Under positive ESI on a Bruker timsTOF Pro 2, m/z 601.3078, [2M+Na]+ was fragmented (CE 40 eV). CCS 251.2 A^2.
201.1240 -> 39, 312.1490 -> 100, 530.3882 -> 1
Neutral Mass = 289.1590
Formula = C16H20FN3O
Rdbe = 8
